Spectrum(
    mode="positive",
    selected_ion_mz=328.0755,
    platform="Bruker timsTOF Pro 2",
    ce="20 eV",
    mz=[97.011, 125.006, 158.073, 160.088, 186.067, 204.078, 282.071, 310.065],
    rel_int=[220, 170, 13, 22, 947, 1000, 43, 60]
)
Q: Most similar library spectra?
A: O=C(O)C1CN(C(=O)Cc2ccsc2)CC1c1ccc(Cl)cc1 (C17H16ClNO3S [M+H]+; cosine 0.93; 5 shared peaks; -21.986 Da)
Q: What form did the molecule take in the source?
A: [M+H]+
Q: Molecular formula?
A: C16H13N3O3S
Q: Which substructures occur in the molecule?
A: carboxylic acid; amide; benzene ring; thiophene; pyrazole
Q: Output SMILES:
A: O=C(Cc1cccs1)Nc1ccccc1-n1ccc(C(=O)O)n1
Q: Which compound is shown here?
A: 1-{2-[2-(thiophen-2-yl)acetamido]phenyl}-1H-pyrazole-3-carboxylic acid
